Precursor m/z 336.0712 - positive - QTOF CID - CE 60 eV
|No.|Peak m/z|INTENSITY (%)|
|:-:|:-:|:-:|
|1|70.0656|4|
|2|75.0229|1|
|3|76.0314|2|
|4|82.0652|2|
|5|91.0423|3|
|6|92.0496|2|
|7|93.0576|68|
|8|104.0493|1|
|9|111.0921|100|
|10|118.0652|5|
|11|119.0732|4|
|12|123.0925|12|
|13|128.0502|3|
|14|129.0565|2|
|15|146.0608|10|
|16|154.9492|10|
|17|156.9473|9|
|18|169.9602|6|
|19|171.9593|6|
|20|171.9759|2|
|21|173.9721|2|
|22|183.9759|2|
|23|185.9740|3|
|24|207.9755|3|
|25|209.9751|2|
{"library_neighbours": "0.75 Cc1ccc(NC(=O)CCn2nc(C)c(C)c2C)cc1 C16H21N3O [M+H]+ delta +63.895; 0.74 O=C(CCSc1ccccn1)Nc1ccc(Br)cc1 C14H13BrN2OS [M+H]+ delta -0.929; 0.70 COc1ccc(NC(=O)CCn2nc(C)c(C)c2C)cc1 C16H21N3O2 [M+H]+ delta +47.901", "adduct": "[M+H]+", "formula": "C15H18BrN3O", "smiles": "Cc1nn(CCC(=O)Nc2ccc(Br)cc2)c(C)c1C", "name": "N-(4-bromophenyl)-3-(3,4,5-trimethyl-1H-pyrazol-1-yl)propanamide"}
